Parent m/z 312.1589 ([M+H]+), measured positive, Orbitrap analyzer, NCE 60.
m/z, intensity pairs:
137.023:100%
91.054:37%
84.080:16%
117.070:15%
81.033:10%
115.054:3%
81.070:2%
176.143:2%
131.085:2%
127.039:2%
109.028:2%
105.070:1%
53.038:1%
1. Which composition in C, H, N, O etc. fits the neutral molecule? C19H21NO3
2. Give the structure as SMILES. O=C(c1ccc(O)cc1O)N1CCCCC1Cc1ccccc1
